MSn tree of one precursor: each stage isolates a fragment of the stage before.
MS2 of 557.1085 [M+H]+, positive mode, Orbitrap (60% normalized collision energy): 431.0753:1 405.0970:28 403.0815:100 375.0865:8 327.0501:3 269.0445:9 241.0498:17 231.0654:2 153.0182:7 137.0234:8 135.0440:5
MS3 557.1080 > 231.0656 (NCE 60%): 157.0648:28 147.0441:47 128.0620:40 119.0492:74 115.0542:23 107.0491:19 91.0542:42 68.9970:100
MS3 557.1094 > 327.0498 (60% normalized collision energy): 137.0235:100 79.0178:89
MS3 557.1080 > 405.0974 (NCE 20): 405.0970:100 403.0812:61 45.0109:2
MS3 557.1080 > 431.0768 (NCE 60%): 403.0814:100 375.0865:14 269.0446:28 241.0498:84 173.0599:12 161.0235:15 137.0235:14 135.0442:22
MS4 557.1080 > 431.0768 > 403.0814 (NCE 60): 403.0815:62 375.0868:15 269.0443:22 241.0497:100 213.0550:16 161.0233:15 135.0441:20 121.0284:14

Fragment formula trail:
C30H21O11+ -(C17H10O7)-> C13H11O4+
C30H21O11+ -(C13H10O4)-> C17H11O7+
C30H21O11+ -(C7H4O4)-> C23H17O7+
C30H21O11+ -(C6H6O3)-> C24H15O8+ -(CO)-> C23H15O7+
- What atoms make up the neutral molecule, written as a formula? C30H20O11
- Class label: Biflavonoids and polyflavonoids
- Identify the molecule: 3'-Hydroxy-Volkensiflavon
- Which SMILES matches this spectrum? O=C1c2c(O)cc(O)cc2OC(c2ccc(O)c(O)c2)C1c1c(O)cc(O)c2c(=O)cc(-c3ccc(O)cc3)oc12
- What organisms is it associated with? Garcinia nervosa
